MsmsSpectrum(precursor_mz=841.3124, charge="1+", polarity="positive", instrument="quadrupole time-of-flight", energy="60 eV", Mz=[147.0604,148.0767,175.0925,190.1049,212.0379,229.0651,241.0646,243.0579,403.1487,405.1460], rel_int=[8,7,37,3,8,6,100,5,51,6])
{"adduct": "[2M+H]+", "neutral_mass": "420.1519", "formula": "C21H25FN2O4S", "fragments": "403.1487 C21H24FN2O3S+, 212.0379 C9H10NO3S+, 147.0604 C10H8F+", "groups": "amide, alcohol, sulfonamide, benzene ring, piperidine, aryl fluoride", "smiles": "Fc1cccc(CC2(O)CCN(S(=O)(=O)c3cccc(C(=O)N(C)C)c3)CC2)c1"}
